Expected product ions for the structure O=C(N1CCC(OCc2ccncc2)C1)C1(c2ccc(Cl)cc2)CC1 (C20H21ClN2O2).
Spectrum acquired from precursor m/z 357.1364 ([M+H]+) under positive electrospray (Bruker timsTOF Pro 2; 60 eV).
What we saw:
80.050 3
92.050 9
108.045 8
109.052 5
110.060 4
115.055 88
116.063 100
125.016 8
149.016 5
151.032 25
220.089 4
Collision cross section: 177.8
